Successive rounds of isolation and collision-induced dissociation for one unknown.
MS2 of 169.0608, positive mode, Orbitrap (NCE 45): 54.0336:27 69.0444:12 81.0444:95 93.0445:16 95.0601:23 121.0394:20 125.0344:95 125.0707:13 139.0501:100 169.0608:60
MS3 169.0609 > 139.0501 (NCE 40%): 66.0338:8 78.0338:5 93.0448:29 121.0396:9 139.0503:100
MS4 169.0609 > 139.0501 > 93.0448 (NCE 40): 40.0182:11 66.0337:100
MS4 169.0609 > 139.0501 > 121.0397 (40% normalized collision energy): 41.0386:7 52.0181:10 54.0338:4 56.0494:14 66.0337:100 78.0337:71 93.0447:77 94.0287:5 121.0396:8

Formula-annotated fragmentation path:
C7H9N2O3+ -(CH2O)-> C6H7N2O2+ -(CH2O2)-> C5H5N2+
C7H9N2O3+ -(CH2O)-> C6H7N2O2+ -(H2O)-> C6H5N2O+
Q: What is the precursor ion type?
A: [M+H]+
Q: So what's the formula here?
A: C7H8N2O3
Q: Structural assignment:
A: O=C(O)c1cnc2n1CCOC2
